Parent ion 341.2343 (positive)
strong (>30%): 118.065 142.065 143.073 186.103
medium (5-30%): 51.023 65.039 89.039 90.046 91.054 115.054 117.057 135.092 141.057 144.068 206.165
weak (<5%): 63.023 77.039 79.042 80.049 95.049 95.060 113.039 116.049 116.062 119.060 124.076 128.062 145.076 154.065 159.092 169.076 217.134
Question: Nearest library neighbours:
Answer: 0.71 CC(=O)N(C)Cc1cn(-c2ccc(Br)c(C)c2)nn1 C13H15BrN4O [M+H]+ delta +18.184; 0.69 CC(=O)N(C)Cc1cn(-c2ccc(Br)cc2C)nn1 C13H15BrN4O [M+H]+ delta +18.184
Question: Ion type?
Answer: [M+H]+
Question: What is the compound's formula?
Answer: C20H28N4O
Question: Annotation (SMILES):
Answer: Cc1cc(C)n(-c2ccc(CNC3CCCC34CCOCC4)cn2)n1
Question: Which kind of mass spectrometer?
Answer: Orbitrap ID-X, MSn scans merged into one pseudo-MS2
Question: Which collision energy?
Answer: NCE 20/30/40/60 merged
